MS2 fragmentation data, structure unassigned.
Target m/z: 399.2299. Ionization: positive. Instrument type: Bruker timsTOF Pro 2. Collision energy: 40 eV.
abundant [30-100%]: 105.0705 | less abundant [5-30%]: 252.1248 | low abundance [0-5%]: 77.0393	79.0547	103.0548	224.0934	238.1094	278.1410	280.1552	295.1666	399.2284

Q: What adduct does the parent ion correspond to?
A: [M+H]+
Q: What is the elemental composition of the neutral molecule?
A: C24H26N6
Q: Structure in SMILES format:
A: Cc1ccc(CN2CCCN(c3ncnc4c3cnn4-c3ccccc3)CC2)cc1
